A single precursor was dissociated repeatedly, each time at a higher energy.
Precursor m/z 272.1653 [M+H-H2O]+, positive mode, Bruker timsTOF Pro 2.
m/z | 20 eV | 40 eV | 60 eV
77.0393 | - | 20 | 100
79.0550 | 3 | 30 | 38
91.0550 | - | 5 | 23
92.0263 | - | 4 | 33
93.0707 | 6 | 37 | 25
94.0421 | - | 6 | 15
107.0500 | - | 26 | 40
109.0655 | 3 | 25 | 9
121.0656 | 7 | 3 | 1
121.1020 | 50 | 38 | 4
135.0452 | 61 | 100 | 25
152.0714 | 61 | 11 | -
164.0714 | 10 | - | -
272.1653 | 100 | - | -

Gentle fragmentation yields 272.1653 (C17H22NO2+) as the main ion, while stronger fragmentation makes 77.0393 (C6H5+) the main ion.
- Give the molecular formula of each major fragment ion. 164.0714 C9H10NO2+, 152.0714 C8H10NO2+, 135.0452 C8H7O2+, 121.1020 C9H13+, 109.0655 C7H9O+, 107.0500 C7H7O+, 94.0421 C6H6O+, 93.0707 C7H9+
- Which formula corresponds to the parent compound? C17H23NO3
- Can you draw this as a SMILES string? O(C)c1cccc(C(=O)NCCC2(O)CC3CCC2C3)c1
